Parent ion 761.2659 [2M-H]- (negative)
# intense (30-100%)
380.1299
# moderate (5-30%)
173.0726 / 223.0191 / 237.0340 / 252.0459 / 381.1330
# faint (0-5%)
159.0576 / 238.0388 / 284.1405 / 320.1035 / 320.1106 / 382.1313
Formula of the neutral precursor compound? C17H23N3O5S. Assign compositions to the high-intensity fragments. 237.0340 C10H9N2O3S-, 173.0726 C10H9N2O-, 159.0576 C9H7N2O-. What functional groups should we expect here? carboxylic acid, methoxy, sulfonamide, benzene ring, pyrazole. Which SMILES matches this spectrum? c1cccc(-n2cc(S(=O)(=O)NC(CC(C)CC)C(=O)O)cn2)c1OC. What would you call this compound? 2-[1-(2-methoxyphenyl)-1H-pyrazole-4-sulfonamido]-4-methylhexanoic acid. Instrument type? Bruker timsTOF Pro 2. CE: stepped 20/40/60 eV. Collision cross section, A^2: 258.1.
